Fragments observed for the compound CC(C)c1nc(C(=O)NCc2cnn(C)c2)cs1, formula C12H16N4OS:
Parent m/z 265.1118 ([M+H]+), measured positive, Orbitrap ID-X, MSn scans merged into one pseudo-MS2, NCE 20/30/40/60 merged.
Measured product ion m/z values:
42.0338; 27.7
54.0338; 14.9
56.9793; 4.9
83.9902; 4.4
95.0603; 100.0
172.0427; 18.0
183.0588; 4.1
265.1119; 3.0
